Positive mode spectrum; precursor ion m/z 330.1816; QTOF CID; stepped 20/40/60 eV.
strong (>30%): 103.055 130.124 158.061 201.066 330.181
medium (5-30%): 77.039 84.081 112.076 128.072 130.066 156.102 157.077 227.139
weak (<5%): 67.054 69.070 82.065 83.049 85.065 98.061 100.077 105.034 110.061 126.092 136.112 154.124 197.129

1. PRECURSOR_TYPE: [M+H-H2O]+
2. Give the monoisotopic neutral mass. 347.1845
3. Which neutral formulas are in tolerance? C18H25N3O4 (+1.1 ppm), C13H26ClN7O2 (+3.6 ppm), C16H30NO5P (-3.7 ppm), C12H27F2N3O6 (-5.5 ppm); 34 CHNOPSFCl formulas within 10 ppm
4. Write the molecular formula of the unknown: C18H25N3O4
5. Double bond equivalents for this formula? 8
6. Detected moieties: amide, lactam, methoxy, aniline nitrogen, benzene ring, piperidine, morpholine
7. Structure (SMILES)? COc1ccccc1N1CCC(NC(=O)CN2CCOCC2=O)CC1
